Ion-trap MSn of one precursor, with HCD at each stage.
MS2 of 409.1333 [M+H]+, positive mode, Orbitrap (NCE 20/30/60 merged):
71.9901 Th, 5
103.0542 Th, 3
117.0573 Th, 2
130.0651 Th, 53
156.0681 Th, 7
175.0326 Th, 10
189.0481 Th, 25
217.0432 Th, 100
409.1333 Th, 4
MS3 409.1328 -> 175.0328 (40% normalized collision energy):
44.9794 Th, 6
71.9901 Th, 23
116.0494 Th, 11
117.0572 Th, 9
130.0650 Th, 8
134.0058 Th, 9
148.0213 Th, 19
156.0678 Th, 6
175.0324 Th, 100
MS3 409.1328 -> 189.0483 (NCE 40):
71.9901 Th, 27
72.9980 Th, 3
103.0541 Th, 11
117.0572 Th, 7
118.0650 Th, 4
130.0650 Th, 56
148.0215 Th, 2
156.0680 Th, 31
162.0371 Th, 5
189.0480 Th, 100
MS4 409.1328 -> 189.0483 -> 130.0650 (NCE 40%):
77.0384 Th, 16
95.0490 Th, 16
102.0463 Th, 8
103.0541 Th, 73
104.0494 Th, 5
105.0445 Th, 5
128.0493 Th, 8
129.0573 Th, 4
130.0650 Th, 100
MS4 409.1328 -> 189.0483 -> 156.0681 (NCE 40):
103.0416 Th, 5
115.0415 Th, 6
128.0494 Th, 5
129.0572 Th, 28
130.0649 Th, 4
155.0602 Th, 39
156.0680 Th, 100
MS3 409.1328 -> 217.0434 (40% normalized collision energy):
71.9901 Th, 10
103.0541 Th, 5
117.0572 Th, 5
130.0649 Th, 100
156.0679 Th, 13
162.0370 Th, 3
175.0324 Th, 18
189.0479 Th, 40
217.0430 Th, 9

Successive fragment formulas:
C21H21N4O3S+ -(C12H14N2O3)-> C9H7N2S+
C21H21N4O3S+ -(C11H12N2O3)-> C10H9N2S+ -(CHNS)-> C9H8N+
C21H21N4O3S+ -(C11H12N2O3)-> C10H9N2S+ -(HS)-> C10H8N2+
C21H21N4O3S+ -(C10H12N2O2)-> C11H9N2OS+
Formula: C21H20N4O3S
Smiles: CCOc1ccc(-c2noc(CSc3nccn3-c3ccccc3)n2)cc1OC
